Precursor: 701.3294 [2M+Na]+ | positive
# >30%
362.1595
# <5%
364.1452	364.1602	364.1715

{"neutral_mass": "339.1695", "formula": "C18H21N5O2", "fragments": "362.1595 C18H21N5NaO2+", "instrument": "Bruker timsTOF Pro 2", "collision_energy": "20 eV", "ccs": "259.1"}
